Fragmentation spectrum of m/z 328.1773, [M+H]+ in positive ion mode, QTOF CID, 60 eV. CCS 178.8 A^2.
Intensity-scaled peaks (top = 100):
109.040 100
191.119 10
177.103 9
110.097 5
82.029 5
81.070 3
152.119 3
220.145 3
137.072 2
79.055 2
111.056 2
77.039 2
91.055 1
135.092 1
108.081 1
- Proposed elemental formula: C17H21N5O2
- Which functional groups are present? amide; pyrrolidine; pyrazole
- Identify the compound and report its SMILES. Cc1[nH]ncc1C(=O)N1CC2CCCC2(c2nnc(C3CC3)o2)C1
